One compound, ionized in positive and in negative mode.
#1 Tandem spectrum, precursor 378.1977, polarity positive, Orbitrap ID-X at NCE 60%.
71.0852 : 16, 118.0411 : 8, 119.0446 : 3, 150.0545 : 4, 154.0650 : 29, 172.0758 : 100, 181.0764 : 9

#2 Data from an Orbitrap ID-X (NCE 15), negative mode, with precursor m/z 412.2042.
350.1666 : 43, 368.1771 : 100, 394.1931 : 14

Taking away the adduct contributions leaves 413.2116 from 378.1977 as [M+H-2H2O]+, 413.2115 from 412.2042 as [M-H]-.
- What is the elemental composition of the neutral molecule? C21H28BN3O5
- Main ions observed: from the [M-H]- precursor, 394.1931 C21H25BN3O4-, 368.1771 C19H23BN3O4-, 350.1666 C19H21BN3O3-
- Name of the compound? Delanzomib
- Putative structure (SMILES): n1c(C(=O)NC(C(=O)NC(CC(C)C)B(O)O)C(C)O)cccc1-c1ccccc1
